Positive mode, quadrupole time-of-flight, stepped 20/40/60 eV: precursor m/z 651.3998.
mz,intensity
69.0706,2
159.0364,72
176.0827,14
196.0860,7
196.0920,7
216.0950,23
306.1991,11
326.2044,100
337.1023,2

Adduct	[2M+H]+
Formula	C17H25F2N3O
Precursor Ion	C34H51F4N6O2+
Smiles	FC(F)c1c(C(=O)N(C2CCC(CC)CC2)C2CC2)cnn1C
